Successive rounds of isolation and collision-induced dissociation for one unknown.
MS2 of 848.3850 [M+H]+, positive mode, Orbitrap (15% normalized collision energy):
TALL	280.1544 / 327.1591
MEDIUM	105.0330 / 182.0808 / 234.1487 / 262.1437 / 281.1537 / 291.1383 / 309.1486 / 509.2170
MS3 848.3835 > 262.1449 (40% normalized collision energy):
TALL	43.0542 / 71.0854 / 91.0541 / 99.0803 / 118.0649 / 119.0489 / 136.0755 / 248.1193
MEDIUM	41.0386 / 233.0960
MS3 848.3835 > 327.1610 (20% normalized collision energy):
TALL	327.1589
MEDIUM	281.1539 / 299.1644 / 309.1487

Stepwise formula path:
C46H58NO14+ -(C31H38O11)-> C15H20NO3+
FORMULA: C46H57NO14
SMILES: C(C)(=O)OC1C(=O)C2(C)C(O)CC3OCC3(OC(C)=O)C2C(OC(=O)c2ccccc2)C2(O)CC(OC(=O)C(O)C(NC(=O)CCCCC)c3ccccc3)C(C)=C1C2(C)C
NAME: Taxol C
